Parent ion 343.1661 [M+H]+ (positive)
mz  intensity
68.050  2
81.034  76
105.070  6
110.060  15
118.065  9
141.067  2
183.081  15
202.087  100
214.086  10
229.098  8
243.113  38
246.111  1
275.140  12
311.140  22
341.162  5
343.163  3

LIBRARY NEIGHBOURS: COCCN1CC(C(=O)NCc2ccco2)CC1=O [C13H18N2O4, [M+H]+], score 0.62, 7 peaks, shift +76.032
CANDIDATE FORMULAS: C19H22N2O4 (+2.5 ppm), C14H28F2N2OS2 (-6.7 ppm), C18H25F2O2P (+8.2 ppm); 56 CHNOPSFCl formulas within 10 ppm
FORMULA: C19H22N2O4
SMILES: COCc1ccccc1CNC(=O)C1CC(=O)N(Cc2ccco2)C1
INSTRUMENT: Bruker timsTOF Pro 2
COLLISION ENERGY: 20 eV
CCS: 174.9
